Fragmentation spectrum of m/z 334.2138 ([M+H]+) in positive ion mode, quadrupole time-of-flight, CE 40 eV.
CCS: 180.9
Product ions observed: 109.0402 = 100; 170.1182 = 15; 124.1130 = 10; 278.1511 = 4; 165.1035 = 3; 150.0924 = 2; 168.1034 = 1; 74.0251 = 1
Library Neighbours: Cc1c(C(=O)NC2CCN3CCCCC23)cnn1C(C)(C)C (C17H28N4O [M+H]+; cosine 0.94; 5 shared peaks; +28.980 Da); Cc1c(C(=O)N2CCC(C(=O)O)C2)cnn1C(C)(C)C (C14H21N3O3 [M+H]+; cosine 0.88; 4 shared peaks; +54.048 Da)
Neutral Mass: 333.2052
Candidate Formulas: C18H27N3O3 (+3.8 ppm), C18H27F4N (-4.3 ppm), C15H31N3O3S (-6.3 ppm), C13H25F2N7O (-7.0 ppm); 18 CHNOPSFCl formulas within 10 ppm
Formula: C18H27N3O3
Precursor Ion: C18H28N3O3+
Groups: carboxylic acid; amide; pyrrolidine; pyrazole
Smiles: Cc1c(C(=O)N2C(C(=O)O)CC3CCCCC32)cnn1C(C)(C)C
Name: 1-(1-tert-butyl-5-methyl-1H-pyrazole-4-carbonyl)-octahydro-1H-indole-2-carboxylic acid
